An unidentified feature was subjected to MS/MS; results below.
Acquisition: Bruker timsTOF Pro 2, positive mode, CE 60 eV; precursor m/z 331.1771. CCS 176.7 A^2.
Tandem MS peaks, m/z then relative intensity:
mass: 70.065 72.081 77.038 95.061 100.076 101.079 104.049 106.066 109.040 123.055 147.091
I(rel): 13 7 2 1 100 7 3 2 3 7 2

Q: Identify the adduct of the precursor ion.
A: [M+H]+
Q: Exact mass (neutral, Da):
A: 330.1692
Q: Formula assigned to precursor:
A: C17H23N4O3+
Q: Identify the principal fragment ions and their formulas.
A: 123.055 C6H7N2O+; 100.076 C5H10NO+; 72.081 C4H10N+; 70.065 C4H8N+
Q: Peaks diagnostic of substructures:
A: 100.076 = methylene-morpholinium
Q: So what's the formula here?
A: C17H22N4O3
Q: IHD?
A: 9
Q: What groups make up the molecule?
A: amide, tertiary amine, benzene ring, morpholine, pyrazole
Q: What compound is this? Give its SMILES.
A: Cc1c(NC(=O)CN2CCOCC2)c(=O)n(-c2ccccc2)n1C
